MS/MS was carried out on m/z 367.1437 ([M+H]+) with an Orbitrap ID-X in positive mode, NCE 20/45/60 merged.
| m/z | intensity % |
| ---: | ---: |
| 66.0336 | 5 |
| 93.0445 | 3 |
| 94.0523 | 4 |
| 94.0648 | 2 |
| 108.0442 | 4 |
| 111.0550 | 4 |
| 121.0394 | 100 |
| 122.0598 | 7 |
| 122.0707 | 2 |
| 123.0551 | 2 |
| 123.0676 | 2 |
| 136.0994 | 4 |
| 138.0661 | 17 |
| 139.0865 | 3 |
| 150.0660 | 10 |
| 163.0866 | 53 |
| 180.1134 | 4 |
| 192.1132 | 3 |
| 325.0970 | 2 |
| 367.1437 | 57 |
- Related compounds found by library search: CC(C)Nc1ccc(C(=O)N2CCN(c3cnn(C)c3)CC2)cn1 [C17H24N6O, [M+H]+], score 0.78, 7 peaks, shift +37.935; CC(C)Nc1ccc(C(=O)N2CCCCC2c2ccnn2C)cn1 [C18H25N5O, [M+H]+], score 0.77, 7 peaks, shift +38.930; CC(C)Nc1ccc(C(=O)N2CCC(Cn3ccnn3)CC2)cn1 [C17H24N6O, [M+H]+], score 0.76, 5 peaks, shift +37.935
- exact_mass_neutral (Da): 366.1362
- Which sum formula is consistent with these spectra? C16H22N4O4S
- Can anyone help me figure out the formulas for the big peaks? 163.0866 C9H11N2O+, 150.0660 C7H8N3O+, 136.0994 C8H12N2+, 122.0598 C7H8NO+, 121.0394 C6H5N2O+, 111.0550 C5H7N2O+, 94.0523 C5H6N2+, 66.0336 C4H4N+
- Structure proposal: CC(C)Nc1ccc(C(=O)N2CC3(C2)C(C(N)=O)CCS3(=O)=O)cn1
